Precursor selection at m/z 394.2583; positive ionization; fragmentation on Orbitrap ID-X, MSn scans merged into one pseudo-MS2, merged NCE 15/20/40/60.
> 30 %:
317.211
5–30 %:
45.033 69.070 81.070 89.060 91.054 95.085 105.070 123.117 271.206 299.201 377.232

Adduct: [M+NH4]+
Formula: C22H32O5
Fragments: 317.211 C20H29O3+, 299.201 C20H27O2+, 271.206 C19H27O+, 105.070 C8H9+, 95.085 C7H11+, 91.054 C7H7+, 81.070 C6H9+, 69.070 C5H9+
Class: Lipids and lipid-like molecules > Prenol lipids > Diterpenoids
Np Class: Terpenoids > Diterpenoids > Labdane diterpenoids
Groups: carboxylic acid, ester, aldehyde
Smiles: CC(=O)OCC(=CC(=O)O)CCC1C(C=O)=CCC2C(C)(C)CCCC12C
Reported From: Acritopappus confertus
